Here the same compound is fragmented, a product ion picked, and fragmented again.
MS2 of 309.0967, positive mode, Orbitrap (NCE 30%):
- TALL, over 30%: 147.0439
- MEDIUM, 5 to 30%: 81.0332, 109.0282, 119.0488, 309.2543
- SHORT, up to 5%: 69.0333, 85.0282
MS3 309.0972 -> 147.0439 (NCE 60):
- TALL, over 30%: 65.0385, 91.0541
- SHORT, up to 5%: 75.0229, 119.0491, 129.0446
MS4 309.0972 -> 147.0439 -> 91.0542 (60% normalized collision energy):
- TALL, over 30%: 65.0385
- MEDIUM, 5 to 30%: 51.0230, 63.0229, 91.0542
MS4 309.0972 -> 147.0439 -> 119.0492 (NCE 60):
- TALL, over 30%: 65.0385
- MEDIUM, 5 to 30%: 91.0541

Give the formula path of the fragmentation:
C15H17O7+ -(C6H10O5)-> C9H7O2+ -(C2O2)-> C7H7+
C15H17O7+ -(C6H10O5)-> C9H7O2+ -(CO)-> C8H7O+
Anyone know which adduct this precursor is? [M+H-H2O]+
Neutral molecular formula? C15H18O8
Compound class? Hydroxycinnamic acids and derivatives
Structure, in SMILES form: O=C(C=Cc1ccccc1O)OC1OC(CO)C(O)C(O)C1O
